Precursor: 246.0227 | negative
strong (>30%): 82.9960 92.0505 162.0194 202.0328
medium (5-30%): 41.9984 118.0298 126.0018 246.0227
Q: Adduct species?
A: [M-H]-
Q: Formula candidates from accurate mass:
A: C12H9NO3S (-1.4 ppm), C7H16Cl2NO2P (+1.6 ppm), C6H12Cl2FN3O2 (+3.7 ppm), C5H15ClN3O2PS (-4.6 ppm); 12 CHNOPSFCl formulas within 5 ppm
Q: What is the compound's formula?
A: C12H9NO3S
Q: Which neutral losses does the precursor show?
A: CO2 (carbon dioxide) to 202.0328
Q: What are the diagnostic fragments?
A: 41.9984 = cyanate
Q: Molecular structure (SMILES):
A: O=C(O)c1cccc(NC(=O)c2cccs2)c1
Q: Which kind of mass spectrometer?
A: Orbitrap ID-X
Q: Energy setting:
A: 30% (normalized)
